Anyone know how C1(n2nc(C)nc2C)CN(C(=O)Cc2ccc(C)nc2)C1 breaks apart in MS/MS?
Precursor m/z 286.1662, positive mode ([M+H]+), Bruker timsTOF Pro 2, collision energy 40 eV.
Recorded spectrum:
(77.040 5)
(79.055 8)
(98.072 35)
(106.066 49)
(107.073 41)
(124.088 5)
(134.061 100)
(153.114 3)
(154.098 6)
(163.087 12)
(179.094 4)
Collision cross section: 175.4
